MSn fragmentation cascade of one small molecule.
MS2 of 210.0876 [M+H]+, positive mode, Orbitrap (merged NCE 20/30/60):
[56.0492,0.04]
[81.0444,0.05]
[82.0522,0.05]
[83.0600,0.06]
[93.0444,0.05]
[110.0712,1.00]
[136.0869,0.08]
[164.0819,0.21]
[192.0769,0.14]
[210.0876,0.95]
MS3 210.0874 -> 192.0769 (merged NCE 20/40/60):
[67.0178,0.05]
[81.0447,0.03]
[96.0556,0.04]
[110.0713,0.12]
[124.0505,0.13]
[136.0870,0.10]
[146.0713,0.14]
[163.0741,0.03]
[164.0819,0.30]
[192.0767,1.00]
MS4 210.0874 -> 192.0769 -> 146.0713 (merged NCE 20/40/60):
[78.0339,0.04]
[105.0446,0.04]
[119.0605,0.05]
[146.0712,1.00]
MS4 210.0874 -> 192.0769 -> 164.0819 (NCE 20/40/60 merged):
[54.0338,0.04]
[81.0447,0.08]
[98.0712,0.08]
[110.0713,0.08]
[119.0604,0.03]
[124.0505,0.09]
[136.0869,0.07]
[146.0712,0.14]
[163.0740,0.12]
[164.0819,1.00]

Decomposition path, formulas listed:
C9H12N3O3+ -(H2O)-> C9H10N3O2+ -(CH2O2)-> C8H8N3+
C9H12N3O3+ -(H2O)-> C9H10N3O2+ -(CO)-> C8H10N3O+
formula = C9H11N3O3
smiles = Cn1ccc(N2CC(C(=O)O)CC2=O)n1
